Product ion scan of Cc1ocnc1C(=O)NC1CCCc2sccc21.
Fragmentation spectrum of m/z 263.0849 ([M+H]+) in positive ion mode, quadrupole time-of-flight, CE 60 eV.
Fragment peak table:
mz <- c(97.0112, 103.0548, 137.0423, 91.0547, 77.0398, 135.0277, 122.0193, 104.0628, 93.0716, 109.0105, 110.0235, 78.0473, 70.9958)
intensity <- c(1000, 369, 369, 273, 184, 144, 130, 119, 82, 63, 60, 60, 21)
Collision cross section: 155.1
